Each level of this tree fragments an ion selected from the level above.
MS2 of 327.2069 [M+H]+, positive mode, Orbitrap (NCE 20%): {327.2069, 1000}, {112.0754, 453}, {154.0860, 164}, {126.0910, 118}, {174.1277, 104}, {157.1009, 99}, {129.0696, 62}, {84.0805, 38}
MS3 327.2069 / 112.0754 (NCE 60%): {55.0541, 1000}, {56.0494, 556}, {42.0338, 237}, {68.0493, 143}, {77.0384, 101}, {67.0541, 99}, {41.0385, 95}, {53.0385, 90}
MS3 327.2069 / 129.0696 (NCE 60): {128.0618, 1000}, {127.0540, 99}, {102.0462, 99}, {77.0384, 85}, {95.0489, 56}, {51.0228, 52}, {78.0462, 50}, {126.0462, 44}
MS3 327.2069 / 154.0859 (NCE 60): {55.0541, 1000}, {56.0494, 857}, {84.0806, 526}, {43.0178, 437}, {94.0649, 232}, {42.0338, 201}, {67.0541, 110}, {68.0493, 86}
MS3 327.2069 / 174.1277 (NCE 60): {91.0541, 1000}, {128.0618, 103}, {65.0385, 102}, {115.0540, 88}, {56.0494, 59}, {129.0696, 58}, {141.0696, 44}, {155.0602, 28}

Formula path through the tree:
C20H27N2O2+, minus C14H17NO gives C6H10NO+
C20H27N2O2+, minus C10H18N2O2 gives C10H9+
C20H27N2O2+, minus C12H15N gives C8H12NO2+
C20H27N2O2+, minus C8H11NO2 gives C12H16N+
Question: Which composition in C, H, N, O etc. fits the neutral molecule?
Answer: C20H26N2O2
Question: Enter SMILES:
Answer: CC(=O)N1CCC(C(=O)N2CC3(CC(c4ccccc4)C3)C2)CC1
